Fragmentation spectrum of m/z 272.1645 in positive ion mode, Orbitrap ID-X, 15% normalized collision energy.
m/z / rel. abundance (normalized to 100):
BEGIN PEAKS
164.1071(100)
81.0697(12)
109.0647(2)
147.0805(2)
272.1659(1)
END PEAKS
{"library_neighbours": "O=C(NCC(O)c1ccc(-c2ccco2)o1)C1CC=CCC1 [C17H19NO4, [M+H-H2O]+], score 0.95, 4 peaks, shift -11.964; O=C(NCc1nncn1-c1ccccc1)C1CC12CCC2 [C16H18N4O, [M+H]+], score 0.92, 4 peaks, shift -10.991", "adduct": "[M+H]+", "neutral_mass": "271.1572", "formula": "C17H21NO2", "fragments": "164.1071 C10H14NO+; 81.0697 C6H9+", "smiles": "COc1ccc(C2(NC(=O)C3CC3C3CC3)CC2)cc1"}
